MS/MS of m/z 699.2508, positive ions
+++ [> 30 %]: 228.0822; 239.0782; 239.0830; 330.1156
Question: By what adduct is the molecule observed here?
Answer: [2M+H]+
Question: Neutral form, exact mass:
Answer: 349.1227
Question: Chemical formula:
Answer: C20H16FN3O2
Question: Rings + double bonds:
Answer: 14
Question: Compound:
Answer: N-({4-[(4-fluorophenyl)carbamoyl]phenyl}methyl)pyridine-4-carboxamide
Question: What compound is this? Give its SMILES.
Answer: O=C(NCc1ccc(C(=O)Nc2ccc(F)cc2)cc1)c1ccncc1
Question: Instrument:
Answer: Bruker timsTOF Pro 2
Question: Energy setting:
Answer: 60 eV
Question: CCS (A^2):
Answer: 261.8
